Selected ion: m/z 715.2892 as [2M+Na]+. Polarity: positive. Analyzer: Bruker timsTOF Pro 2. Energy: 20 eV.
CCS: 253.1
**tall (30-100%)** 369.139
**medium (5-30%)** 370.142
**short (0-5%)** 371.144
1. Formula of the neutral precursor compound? C19H20F2N2O2
